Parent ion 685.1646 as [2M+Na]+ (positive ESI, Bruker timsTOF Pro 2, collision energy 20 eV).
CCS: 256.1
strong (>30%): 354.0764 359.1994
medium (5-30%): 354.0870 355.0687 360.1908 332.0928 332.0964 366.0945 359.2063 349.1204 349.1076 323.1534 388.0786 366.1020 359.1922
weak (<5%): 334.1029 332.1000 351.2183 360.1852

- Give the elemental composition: C14H18FNO5S
- formula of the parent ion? C28H36F2N2NaO10S2+
